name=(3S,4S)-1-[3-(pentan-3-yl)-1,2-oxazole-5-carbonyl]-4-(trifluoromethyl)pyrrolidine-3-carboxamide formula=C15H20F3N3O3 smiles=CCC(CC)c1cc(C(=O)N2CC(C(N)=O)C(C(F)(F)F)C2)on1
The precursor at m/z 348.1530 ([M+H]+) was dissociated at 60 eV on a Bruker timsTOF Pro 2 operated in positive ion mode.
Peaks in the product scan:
above 30% of base peak: [166.0477,138.0534]
5-30%: [192.0270,137.0231,118.0479,116.0323,109.0270,108.0446,103.0362,98.0417,97.0526,96.0449,91.0355,89.0202,83.0303,68.0136]
below 5%: [154.0484,108.0250,101.0200,78.0352]
